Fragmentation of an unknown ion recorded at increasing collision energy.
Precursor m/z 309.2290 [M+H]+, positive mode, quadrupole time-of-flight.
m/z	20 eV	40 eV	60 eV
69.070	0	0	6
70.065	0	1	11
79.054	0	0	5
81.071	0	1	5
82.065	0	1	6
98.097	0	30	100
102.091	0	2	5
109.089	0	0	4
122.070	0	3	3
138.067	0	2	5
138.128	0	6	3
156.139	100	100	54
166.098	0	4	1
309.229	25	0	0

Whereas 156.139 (C9H18NO+) is the most intense fragment under gentle conditions, 98.097 (C6H12N+) prevails under harsh ones.
Write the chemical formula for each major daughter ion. 156.139 C9H18NO+; 98.097 C6H12N+; 70.065 C4H8N+
Which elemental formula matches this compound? C16H28N4O2
Annotation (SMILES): CCOc1nccnc1N(C)CC1CCN(CC(C)O)CC1
Assigned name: 1-(4-{[(3-ethoxypyrazin-2-yl)(methyl)amino]methyl}piperidin-1-yl)propan-2-ol
